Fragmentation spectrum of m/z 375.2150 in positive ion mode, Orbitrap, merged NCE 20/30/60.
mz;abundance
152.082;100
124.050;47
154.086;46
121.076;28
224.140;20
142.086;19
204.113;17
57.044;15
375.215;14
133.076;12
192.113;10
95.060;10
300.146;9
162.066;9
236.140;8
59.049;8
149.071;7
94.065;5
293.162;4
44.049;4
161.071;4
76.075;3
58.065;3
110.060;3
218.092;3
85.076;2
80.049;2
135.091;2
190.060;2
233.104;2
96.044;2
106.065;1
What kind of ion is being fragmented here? [M+H]+. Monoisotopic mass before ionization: 374.2066. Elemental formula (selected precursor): C18H27N6O3+. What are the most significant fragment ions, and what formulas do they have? 224.140 C11H18N3O2+; 204.113 C11H14N3O+; 154.086 C8H12NO2+; 152.082 C7H10N3O+; 142.086 C7H12NO2+; 133.076 C8H9N2+; 124.050 C5H6N3O+; 121.076 C7H9N2+. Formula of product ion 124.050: C5H6N3O+. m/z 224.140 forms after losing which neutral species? C7H9N3O. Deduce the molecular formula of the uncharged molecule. C18H26N6O3. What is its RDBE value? 9. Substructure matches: lactam, methoxy, aniline nitrogen, pyrazole, pyrimidine. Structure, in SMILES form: CCOc1cc(NCC2CC(=O)N(CCOC)C2c2cnn(C)c2)ncn1.
